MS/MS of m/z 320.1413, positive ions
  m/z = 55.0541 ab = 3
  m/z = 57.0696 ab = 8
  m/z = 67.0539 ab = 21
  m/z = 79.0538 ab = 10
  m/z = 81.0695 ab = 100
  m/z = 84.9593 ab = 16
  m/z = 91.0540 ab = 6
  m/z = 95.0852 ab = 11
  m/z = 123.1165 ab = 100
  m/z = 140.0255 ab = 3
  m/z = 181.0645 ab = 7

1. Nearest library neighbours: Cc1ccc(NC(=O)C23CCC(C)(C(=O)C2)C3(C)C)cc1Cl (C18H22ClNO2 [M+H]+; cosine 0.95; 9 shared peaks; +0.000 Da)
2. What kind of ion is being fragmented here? [M+H]+
3. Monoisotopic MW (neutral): 319.1339
4. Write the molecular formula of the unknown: C18H22ClNO2
5. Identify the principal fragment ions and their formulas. 123.1165 C9H15+, 95.0852 C7H11+, 91.0540 C7H7+, 81.0695 C6H9+, 79.0538 C6H7+, 67.0539 C5H7+, 57.0696 C4H9+, 55.0541 C4H7+
6. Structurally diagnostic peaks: 57.0696 = butyl cation
7. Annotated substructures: amide; ketone; benzene ring; aryl chloride
8. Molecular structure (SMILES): c1(C)c(Cl)cccc1NC(=O)C12CCC(C)(C(=O)C1)C2(C)C
9. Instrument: Orbitrap ID-X
10. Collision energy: NCE 60
